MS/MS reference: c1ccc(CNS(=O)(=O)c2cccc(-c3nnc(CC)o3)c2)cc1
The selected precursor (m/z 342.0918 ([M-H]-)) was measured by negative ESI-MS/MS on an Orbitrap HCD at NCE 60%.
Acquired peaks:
m/z	Relative	annotation
63.962	33	O2S-
64.970	100	HO2S-
102.034	97
116.038	3	C7H4N2-
117.045	5	C7H5N2-
118.029	8
120.999	4	C6H3NS-
146.024	5
148.993	10	C7H3NOS-
165.996	15	C7H4NO2S-
170.028	3	C7H8NO2S-
173.071	7	C10H9N2O-
207.092	14
271.054	11
